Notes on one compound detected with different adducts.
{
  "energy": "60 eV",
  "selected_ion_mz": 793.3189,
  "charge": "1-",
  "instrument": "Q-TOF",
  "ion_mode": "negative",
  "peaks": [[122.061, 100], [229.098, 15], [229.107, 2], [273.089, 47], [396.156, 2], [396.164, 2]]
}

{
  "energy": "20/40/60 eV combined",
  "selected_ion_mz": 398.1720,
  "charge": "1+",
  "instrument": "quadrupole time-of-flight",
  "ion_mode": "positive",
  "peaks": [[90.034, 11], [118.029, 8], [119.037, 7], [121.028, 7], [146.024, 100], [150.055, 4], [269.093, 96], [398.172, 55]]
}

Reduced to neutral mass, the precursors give 397.1631 from 793.3189 as [2M-H]-, 397.1647 from 398.1720 as [M+H]+.
Formula	C21H23N3O5
Fragments	from the [2M-H]- precursor, 273.089 C14H13N2O4-; 229.098 C13H13N2O2-; 122.061 C7H8NO-
Smiles	O=C(Nc1ccc(C(=O)N2CCC(C(=O)O)CC2)cc1)c1noc2c1CCCC2
